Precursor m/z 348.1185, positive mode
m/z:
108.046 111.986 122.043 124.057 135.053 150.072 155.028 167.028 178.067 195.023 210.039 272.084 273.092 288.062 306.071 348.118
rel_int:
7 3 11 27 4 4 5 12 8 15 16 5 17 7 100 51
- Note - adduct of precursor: [M+H]+
- Monoisotopic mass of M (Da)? 347.1104
- Formulas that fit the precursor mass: C25H14FN (+0.6 ppm), C17H18FN3O2S (+2.4 ppm), C14H22ClF4NS (+4.2 ppm), C16H17F4NO3 (-9.3 ppm); 77 CHNOPSFCl formulas within 10 ppm
- From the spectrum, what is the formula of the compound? C17H18FN3O2S
- Report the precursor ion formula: C17H19FN3O2S+
- RDBE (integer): 10
- Tentative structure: CC(C)n1ccc(=O)nc1SC1CCN(c2ccccc2F)C1=O
- Which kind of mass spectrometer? Bruker timsTOF Pro 2
- Which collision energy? 20/40/60 eV combined
- CCS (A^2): 180.1
